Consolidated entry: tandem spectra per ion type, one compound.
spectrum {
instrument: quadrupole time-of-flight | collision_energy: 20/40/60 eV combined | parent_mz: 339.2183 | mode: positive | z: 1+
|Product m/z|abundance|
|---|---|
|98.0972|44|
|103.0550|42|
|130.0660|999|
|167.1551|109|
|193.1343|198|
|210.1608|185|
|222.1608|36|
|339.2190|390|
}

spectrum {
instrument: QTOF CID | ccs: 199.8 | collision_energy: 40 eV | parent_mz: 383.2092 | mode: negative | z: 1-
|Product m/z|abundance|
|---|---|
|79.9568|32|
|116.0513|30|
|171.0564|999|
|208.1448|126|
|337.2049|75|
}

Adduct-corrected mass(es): 338.2110 from 339.2183 as [M+H]+, 338.2110 from 383.2092 as [M+HCOO]-.
Formula: C20H26N4O
Fragments: from the [M+H]+ precursor, 210.1608 C11H20N3O+; 193.1343 C11H17N2O+; 167.1551 C10H19N2+; 130.0660 C9H8N+; 98.0972 C6H12N+
Smiles: O=C(NCc1cc2ccccc2[nH]1)N1CC2CN3CCCCC3C2C1
